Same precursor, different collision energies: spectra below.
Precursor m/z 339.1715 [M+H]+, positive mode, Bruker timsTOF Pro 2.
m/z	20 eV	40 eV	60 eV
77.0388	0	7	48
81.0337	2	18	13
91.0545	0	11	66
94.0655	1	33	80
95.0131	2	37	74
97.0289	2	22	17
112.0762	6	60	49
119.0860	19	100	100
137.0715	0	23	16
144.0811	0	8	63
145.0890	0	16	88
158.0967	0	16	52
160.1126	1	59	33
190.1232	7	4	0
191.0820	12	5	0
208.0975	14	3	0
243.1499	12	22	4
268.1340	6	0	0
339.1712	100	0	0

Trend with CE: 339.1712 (C20H23N2O3+) dominant early, 119.0860 (C9H11+) dominant late.
1. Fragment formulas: 243.1499 C15H19N2O+; 191.0820 C10H11N2O2+; 160.1126 C11H14N+; 158.0967 C11H12N+; 145.0890 C10H11N+; 144.0811 C10H10N+; 137.0715 C7H9N2O+; 119.0860 C9H11+
2. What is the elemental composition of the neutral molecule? C20H22N2O3
3. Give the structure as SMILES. n1oc(-c2ccco2)cc1CN1CCOC(c2ccc(C)cc2C)C1
